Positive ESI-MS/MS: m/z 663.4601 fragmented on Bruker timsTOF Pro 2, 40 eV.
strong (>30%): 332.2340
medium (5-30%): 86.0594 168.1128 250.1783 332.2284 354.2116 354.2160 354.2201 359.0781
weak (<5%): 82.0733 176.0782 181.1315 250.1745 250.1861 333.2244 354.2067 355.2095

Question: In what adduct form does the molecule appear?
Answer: [2M+H]+
Question: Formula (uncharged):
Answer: C19H29N3O2
Question: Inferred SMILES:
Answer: Cn1cc(C2CN(C(=O)C3CCC4CCCCC4C3)CCO2)cn1
